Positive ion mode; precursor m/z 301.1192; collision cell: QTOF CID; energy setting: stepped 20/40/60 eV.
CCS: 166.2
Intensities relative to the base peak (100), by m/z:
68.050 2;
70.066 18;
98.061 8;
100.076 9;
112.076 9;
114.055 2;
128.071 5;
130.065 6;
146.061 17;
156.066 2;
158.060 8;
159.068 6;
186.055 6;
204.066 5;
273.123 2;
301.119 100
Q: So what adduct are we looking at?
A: [M+H]+
Q: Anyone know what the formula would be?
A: C16H16N2O4
Q: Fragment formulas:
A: 146.061 C9H8NO+; 100.076 C5H10NO+; 70.066 C4H8N+
Q: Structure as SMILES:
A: O=C(O)C1CCCN1C(=O)Cn1ccc(=O)c2ccccc21
